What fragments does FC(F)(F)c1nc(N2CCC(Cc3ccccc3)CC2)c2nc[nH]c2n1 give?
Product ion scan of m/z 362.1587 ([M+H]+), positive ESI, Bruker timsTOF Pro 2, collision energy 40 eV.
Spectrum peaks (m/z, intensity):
strong (>30%): 362.160 [C18H19F3N5+]
medium (5-30%): 216.050 [C7H5F3N5+] 322.147 [C18H17FN5+] 174.128 [C12H16N+] 217.056 229.058 91.055 [C7H7+]
weak (<5%): 342.153 [C18H18F2N5+] 117.071 [C9H9+] 169.033 [C6H3F2N4+] 271.105 204.049 [C6H5F3N5+] 196.044 [C7H4F2N5+] 256.081 [C10H9F3N5+] 119.036 [C5H3N4+] 270.096 [C11H11F3N5+]
Ion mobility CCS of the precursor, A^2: 185.5
